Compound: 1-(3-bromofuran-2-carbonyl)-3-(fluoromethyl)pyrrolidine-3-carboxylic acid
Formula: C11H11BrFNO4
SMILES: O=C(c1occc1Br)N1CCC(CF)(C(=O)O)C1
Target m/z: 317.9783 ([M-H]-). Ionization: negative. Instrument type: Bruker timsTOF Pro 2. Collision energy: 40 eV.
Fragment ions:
30-100%: [78.9191 [Br-]]
5-30%: [144.9283 [C4H2BrO-]]
0-5%: [91.9902 [C5O2-]]
